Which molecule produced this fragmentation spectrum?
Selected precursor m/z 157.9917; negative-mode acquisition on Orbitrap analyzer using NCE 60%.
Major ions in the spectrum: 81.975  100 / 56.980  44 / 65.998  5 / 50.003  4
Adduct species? [M-H]-. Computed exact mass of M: 158.9990. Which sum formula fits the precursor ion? C5H4NO3S-. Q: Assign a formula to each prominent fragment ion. 81.975 C3NS-. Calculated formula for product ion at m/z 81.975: C3NS-. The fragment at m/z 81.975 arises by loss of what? C2H4O3. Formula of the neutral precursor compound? C5H5NO3S. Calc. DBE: 4. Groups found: carboxylic acid, methoxy. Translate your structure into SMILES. COc1cc(C(=O)O)sn1. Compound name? 3-methoxy-1,2-thiazole-5-carboxylic acid.
